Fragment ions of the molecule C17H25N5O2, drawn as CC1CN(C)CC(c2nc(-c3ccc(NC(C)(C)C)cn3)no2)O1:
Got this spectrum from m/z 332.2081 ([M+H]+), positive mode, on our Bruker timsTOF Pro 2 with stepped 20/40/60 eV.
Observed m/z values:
191.1297 100
114.0919 73
332.2090 33
86.0972 23
135.0671 22
93.0456 14
70.0659 3
Ion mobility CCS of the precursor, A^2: 192.5
